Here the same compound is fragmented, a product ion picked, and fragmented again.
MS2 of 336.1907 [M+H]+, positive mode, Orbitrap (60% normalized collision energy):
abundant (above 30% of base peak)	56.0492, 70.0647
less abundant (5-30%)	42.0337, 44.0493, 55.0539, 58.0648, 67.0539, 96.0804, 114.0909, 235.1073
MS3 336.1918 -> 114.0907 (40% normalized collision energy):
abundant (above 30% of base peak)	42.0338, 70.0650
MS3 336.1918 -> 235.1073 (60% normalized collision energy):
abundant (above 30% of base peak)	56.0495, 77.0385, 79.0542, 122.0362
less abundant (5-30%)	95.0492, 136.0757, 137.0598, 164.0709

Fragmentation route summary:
C17H26N3O4+ -(C11H14N2O3)-> C6H12NO+
C17H26N3O4+ -(C5H11NO)-> C12H15N2O3+
Formula: C17H25N3O4
Smiles: COc1cc(NC(=O)NC2CN(C3CCOCC3)C2)cc(OC)c1
